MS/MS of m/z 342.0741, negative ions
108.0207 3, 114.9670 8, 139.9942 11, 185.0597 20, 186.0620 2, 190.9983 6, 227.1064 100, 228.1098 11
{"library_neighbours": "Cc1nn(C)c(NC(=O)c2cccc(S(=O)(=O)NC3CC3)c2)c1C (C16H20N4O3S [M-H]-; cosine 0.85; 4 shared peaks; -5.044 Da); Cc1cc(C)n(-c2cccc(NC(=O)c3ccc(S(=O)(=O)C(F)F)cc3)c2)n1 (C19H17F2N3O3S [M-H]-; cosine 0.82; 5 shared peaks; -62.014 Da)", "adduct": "[M-H]-", "candidate_formulas": "C14H15F2N3O3S (+3.4 ppm), C15H22NO2PS2 (-4.6 ppm), C10H14FN9S2 (+4.7 ppm), C11H22ClN3O3S2 (+6.6 ppm), C9H13F4N7OS (-7.2 ppm); 88 CHNOPSFCl formulas within 10 ppm", "formula": "C14H15F2N3O3S", "name": "4-difluoromethanesulfonyl-N-[1-(propan-2-yl)-1H-pyrazol-5-yl]benzamide", "smiles": "CC(C)n1nccc1NC(=O)c1ccc(S(=O)(=O)C(F)F)cc1", "instrument": "Bruker timsTOF Pro 2", "collision_energy": "40 eV", "ccs": "178.1"}
